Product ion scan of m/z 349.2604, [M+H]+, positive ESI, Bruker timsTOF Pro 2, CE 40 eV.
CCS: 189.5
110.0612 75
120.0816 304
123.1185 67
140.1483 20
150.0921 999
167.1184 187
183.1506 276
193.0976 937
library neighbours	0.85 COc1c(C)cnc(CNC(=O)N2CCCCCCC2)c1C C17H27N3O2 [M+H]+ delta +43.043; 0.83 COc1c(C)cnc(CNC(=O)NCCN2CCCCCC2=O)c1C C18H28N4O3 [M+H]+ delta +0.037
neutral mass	348.2525
formula	C19H32N4O2
fragments	193.0976 C10H13N2O2+; 150.0921 C9H12NO+; 120.0816 C8H10N+
rdbe	6
smiles	COc1c(C)cnc(CNC(=O)NC2CC(C)(C)NC(C)(C)C2)c1C
